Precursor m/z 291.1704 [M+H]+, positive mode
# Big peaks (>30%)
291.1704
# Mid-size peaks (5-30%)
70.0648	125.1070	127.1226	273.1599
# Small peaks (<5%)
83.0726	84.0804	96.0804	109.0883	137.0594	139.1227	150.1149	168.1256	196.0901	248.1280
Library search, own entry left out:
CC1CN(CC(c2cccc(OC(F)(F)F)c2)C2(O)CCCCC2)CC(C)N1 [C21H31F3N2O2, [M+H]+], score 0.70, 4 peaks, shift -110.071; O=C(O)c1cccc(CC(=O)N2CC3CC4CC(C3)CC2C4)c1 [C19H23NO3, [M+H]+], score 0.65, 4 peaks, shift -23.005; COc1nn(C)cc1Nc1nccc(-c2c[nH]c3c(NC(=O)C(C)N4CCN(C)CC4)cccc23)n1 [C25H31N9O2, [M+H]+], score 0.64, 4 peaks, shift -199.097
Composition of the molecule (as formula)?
C16H22N2O3
Fingerprint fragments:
70.0648 = pyrrolinium (proline/pyrrolidine immonium)
Molecular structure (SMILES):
COc1ccc(OCC(=O)N2CCN3CCCC3C2)cc1
Instrument:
Orbitrap ID-X
Collision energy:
NCE 20%
